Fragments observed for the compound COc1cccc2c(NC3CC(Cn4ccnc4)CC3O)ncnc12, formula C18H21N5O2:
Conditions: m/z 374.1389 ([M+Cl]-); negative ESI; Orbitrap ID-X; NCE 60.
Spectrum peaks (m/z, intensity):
(67.030, 100) [C3H3N2-]
(159.043, 60)
(160.051, 11) [C8H6N3O-]
(174.067, 38) [C9H8N3O-]
(186.067, 34) [C10H8N3O-]
(198.067, 9) [C11H8N3O-]
(200.083, 10) [C11H10N3O-]
